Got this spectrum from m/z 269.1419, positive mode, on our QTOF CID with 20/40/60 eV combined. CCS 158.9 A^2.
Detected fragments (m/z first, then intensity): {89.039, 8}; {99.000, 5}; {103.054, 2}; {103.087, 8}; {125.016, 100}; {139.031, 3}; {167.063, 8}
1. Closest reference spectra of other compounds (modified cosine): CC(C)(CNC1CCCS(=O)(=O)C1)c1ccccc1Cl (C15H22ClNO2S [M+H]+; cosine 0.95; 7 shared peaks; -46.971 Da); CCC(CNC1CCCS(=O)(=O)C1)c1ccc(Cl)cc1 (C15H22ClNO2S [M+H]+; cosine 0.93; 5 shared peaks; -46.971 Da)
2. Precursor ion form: [M+H]+
3. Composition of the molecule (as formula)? C14H21ClN2O
4. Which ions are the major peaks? 167.063 C10H12Cl+; 125.016 C7H6Cl+; 103.087 C4H11N2O+
5. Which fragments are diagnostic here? 125.016 = chlorobenzyl
6. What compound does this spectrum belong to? (2R)-2-amino-N-[1-(2-chlorophenyl)-2-methylpropyl]-N-methylpropanamide
7. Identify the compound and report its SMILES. CC(N)C(=O)N(C)C(c1ccccc1Cl)C(C)C
